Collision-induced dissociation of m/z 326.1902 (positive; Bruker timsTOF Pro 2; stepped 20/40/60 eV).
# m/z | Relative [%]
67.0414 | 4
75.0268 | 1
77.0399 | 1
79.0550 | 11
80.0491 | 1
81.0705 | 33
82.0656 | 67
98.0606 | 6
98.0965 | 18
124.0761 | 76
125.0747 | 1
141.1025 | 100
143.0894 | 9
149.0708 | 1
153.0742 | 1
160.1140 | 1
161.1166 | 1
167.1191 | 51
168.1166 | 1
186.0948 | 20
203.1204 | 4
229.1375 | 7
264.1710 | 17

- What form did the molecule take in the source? [M+H]+
- what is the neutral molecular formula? C16H27N3O2S
- What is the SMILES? CCSC1CCCC(NC(=O)NC(C)c2c(C)noc2C)C1
